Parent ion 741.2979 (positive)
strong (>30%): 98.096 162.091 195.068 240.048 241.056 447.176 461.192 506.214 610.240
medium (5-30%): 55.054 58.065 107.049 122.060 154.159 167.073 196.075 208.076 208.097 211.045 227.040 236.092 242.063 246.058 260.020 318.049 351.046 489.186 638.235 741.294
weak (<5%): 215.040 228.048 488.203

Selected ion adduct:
[M+H]+
Neutral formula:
C37H48N4O8S2
Formula, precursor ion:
C37H49N4O8S2+
State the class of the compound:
Organic acids and derivatives > Carboxylic acids and derivatives > Amino acids, peptides, and analogues
Give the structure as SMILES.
N(C(=O)C(NC(=O)COc1cc2c(cc1SC)N(c1ccccc1)CC(CCCC)(CCCC)NS2(=O)=O)c1ccc(O)cc1)C(CC)C(=O)O
Name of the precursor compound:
Odevixibat
MS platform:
Orbitrap ID-X
Energy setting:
NCE 15/20/60 merged
